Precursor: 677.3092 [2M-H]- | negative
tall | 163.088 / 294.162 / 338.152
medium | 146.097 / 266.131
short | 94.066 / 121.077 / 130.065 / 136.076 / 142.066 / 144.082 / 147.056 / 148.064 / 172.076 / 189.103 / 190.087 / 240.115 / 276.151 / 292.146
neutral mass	339.1583
formula	C19H21N3O3
fragments	338.152 C19H20N3O3-; 294.162 C18H20N3O-; 266.131 C16H16N3O-; 163.088 C9H11N2O-; 146.097 C10H12N-
smiles	c1ccc2c(c1)C(CC(=O)O)CCN2C(=O)C1CC1c1cnn(C)c1
instrument	Bruker timsTOF Pro 2
collision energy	60 eV
ccs	250.7
